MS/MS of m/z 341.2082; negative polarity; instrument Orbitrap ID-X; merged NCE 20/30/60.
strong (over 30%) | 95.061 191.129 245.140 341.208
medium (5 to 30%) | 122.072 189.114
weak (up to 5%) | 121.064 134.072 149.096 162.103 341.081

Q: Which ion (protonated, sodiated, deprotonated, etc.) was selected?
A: [M-H]-
Q: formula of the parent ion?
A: C18H25N6O-
Q: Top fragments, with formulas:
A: 245.140 C13H17N4O-, 191.129 C10H15N4-, 189.114 C10H13N4-, 162.103 C9H12N3-, 122.072 C6H8N3-, 95.061 C5H7N2-
Q: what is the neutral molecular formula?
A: C18H26N6O
Q: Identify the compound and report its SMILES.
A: Cc1cc(C)n(CCC(=O)N2CCCC(c3n[nH]c(C4CC4)n3)C2)n1
Q: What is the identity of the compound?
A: 1-[3-(5-CYCLOPROPYL-4H-1,2,4-TRIAZOL-3-YL)PIPERIDIN-1-YL]-3-(3,5-DIMETHYL-1H-PYRAZOL-1-YL)PROPAN-1-ONE
